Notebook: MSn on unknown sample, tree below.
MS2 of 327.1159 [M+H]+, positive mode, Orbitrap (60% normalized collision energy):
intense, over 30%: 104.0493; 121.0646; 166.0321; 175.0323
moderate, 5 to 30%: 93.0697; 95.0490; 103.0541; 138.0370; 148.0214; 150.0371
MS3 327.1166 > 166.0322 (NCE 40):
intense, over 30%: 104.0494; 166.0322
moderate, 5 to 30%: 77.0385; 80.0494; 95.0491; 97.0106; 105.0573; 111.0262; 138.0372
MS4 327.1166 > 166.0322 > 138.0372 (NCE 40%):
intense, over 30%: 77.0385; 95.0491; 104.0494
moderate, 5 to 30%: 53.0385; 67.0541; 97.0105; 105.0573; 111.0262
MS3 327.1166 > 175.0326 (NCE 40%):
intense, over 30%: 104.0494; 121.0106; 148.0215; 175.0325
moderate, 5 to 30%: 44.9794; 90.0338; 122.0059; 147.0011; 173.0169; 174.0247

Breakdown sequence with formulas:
C18H19N2O2S+ -(C9H12O2)-> C9H7N2S+
Molecular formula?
C18H18N2O2S
Which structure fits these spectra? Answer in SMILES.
COCCc1ccc(Oc2ncnc3sc4c(c23)CCC4)cc1
